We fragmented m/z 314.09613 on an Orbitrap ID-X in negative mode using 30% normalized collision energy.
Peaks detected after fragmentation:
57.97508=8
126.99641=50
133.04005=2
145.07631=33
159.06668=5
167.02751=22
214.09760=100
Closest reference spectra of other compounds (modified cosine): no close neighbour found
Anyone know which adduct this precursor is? [M-H]-
So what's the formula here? C16H17N3O2S
Annotate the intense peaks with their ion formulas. 167.02751 C7H7N2OS-, 126.99641 C4H3N2OS-
In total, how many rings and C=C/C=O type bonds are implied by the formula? 10
Structure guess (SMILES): c1(NC(=O)CC2CSc3nccc(=O)n32)c(C)cccc1C
